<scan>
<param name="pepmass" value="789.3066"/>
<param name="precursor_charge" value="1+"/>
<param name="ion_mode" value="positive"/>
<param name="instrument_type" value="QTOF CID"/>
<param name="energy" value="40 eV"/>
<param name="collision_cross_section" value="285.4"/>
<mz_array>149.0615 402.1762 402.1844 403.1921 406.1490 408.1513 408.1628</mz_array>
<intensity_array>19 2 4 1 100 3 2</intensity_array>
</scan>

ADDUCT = [2M+Na]+
NEUTRAL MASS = 383.1594
FORMULA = C19H21N5O4
RDBE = 12
SMILES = c1nn(C)cc1-c1nc(C2COCCN2C(=O)c2ccc(OCC)cc2)no1
